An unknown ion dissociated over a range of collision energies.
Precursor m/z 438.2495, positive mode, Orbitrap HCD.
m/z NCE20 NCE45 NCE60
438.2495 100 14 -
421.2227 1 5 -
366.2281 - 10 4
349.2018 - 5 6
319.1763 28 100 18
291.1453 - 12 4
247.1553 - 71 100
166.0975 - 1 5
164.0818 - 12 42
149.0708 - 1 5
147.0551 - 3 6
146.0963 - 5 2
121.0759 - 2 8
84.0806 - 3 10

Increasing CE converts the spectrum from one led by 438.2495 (C24H32N5O3+) to one led by 247.1553 (C13H19N4O+).
Question: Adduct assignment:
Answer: [M+H]+
Question: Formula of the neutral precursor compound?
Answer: C24H31N5O3
Question: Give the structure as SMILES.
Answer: CCOC(=O)N1CCC(NC(=O)c2ccnc(N3CCNC(c4ccccc4)C3)c2)CC1
Question: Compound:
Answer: ETHYL 4-[2-(3-PHENYLPIPERAZIN-1-YL)PYRIDINE-4-AMIDO]PIPERIDINE-1-CARBOXYLATE
